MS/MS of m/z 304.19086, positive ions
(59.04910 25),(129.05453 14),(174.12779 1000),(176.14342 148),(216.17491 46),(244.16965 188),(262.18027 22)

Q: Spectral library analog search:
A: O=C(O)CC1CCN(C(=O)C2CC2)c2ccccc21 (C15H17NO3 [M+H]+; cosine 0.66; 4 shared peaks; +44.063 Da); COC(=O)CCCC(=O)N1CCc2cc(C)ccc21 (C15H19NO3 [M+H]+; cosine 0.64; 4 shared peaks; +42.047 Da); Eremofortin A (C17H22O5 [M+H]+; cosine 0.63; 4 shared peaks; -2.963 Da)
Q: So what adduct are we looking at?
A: [M+H]+
Q: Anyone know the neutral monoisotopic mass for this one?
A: 303.1834
Q: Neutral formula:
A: C18H25NO3
Q: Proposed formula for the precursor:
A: C18H26NO3+
Q: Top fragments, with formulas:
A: 244.16965 C16H22NO+, 216.17491 C15H22N+, 176.14342 C12H18N+, 174.12779 C12H16N+
Q: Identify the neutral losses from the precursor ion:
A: C2H4O2 (acetic acid) to 244.16965
Q: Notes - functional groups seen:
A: ester, amide, benzene ring
Q: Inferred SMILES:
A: CC(=O)OC(C)(C)C(=O)N1CCCCC(c2ccccc2)C1
Q: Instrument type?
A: Orbitrap ID-X
Q: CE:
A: NCE 20%
